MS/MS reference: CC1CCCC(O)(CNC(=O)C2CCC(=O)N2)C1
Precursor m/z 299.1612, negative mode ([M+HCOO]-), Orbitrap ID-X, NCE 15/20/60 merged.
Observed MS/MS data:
253.1557	100 (C13H21N2O3-)
235.1454	2 (C13H19N2O2-)
141.0667	6 (C6H9N2O2-)
127.0510	4 (C5H7N2O2-)
85.0403	5 (C3H5N2O-)
82.0294	8 (C4H4NO-)
44.9977	18
41.9981	2 (CNO-)
